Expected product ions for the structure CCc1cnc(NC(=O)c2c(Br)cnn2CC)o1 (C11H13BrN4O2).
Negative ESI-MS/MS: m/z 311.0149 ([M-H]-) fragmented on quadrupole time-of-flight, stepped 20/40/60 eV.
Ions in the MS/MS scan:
Large (above 30% of base peak)	78.918,144.940,172.972,311.014
Medium (5-30%)	116.922,145.961
CCS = 175.5
